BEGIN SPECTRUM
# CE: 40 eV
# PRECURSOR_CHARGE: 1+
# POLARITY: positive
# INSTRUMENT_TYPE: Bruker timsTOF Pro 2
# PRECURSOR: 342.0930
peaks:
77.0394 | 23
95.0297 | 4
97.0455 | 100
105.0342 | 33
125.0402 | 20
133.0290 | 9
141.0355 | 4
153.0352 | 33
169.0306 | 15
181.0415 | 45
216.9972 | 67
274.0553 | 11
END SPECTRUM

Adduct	[M+H]+
Neutral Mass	341.0846
Precursor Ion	C14H17FN3O4S+
Fragments	216.9972 C8H6FO4S+; 153.0352 C8H6FO2+; 97.0455 C6H6F+
Formula	C14H16FN3O4S
Rdbe	8
Groups	carboxylic acid, sulfonamide, benzene ring, pyrazole, aryl fluoride
Smiles	Cc1cc(C(=O)O)c(F)c(S(=O)(=O)N(C)CCn2cccn2)c1
Name	2-fluoro-5-methyl-3-{methyl[2-(1H-pyrazol-1-yl)ethyl]sulfamoyl}benzoic acid
